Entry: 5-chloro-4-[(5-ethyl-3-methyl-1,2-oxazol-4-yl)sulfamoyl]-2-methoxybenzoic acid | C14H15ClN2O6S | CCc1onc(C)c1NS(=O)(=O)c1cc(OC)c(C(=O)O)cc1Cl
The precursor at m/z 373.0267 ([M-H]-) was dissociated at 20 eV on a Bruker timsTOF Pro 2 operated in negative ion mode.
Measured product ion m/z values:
126.9949:2 135.0085:9 149.0240:6 185.0012:91 190.9573:5 200.9960:6 204.9734:7 248.9633:100 329.0377:8 373.0284:29
